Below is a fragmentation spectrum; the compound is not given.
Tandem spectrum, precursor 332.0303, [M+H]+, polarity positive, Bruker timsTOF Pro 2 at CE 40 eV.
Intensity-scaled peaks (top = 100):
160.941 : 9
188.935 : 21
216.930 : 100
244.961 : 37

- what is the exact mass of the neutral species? 331.0219
- What's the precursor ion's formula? C13H16BrFNO3+
- Assigned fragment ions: 244.961 C9H7BrFO2+; 216.930 C7H3BrFO2+; 188.935 C6H3BrFO+; 160.941 C5H3BrF+
- m/z 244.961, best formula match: C9H7BrFO2+
- Assign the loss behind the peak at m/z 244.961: C4H9NO
- MolecularFormula: C13H15BrFNO3
- Degrees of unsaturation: 6
- Which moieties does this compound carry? amide, alcohol, benzene ring, aryl fluoride, aryl bromide
- Structure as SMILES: CCOc1ccc(Br)c(C(=O)NC2CC(O)C2)c1F
